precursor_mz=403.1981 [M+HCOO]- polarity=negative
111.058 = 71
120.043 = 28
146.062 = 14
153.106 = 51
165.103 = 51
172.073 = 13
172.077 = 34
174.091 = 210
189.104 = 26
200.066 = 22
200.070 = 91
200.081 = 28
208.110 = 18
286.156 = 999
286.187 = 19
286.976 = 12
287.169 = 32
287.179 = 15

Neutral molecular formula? C19H26N4O3
Give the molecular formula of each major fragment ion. 286.156 C16H20N3O2-; 200.070 C12H10NO2-; 174.091 C11H12NO-; 165.103 C9H13N2O-; 111.058 C5H7N2O-
Functional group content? amide; urea; benzene ring; pyrrolidine
Propose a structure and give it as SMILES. CCNC(=O)N1CCC(NC(=O)C2CCCN2C(=O)c2ccccc2)C1
Which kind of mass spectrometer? Bruker timsTOF Pro 2
Collision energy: 40 eV
CCS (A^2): 259.4
